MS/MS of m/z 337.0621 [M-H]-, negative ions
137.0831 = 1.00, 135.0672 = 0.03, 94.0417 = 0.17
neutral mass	338.0701
candidate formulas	C13H20ClFN2OS2 (+1.2 ppm), C15H16Cl2N4O (-2.2 ppm), C12H16ClF5O3 (-4.2 ppm), C8H21Cl2N4O4P (+4.8 ppm), C9H16F2O11 (+9.8 ppm); 110 CHNOPSFCl formulas within 10 ppm
formula	C15H16Cl2N4O
fragments	137.0831 C6H9N4-; 94.0417 C4H4N3-
smiles	C1CC(c2nnc[nH]2)CN1C(=O)C(C)c1ccc(Cl)c(Cl)c1
instrument	Bruker timsTOF Pro 2
collision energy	40 eV
ccs	180.2
